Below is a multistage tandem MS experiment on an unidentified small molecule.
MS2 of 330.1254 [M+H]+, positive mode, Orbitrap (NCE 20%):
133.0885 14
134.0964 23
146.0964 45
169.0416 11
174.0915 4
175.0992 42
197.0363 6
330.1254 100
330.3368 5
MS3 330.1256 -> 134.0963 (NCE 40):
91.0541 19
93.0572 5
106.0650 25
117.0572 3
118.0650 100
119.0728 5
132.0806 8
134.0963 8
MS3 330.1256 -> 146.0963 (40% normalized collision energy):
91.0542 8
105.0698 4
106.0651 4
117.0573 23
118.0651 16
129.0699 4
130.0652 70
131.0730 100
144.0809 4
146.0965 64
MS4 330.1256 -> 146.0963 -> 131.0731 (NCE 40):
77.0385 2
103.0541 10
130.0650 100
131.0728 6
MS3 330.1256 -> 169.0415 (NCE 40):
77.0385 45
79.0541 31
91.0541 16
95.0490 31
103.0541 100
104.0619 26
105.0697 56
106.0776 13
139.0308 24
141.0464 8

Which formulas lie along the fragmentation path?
C19H21ClNO2+ -(C10H9ClO2)-> C9H12N+
C19H21ClNO2+ -(C9H9ClO2)-> C10H12N+ -(CH3)-> C9H9N+
C19H21ClNO2+ -(C10H11NO)-> C9H10ClO+
Question: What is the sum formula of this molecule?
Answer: C19H20ClNO2
Question: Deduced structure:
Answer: Cc1cc(OCC(=O)N2c3ccccc3CC2C)cc(C)c1Cl
